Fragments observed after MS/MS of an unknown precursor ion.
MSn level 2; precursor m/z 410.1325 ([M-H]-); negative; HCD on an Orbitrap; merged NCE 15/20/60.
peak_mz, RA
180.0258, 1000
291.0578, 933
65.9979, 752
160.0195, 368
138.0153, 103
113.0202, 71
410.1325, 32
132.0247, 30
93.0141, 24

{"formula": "C22H19F2N3O3", "groups": "amide; lactam; benzene ring; aryl fluoride", "smiles": "Cc1ccc(N2CC(C(=O)NCc3cc(-c4ccc(F)cc4F)on3)CC2=O)cc1"}
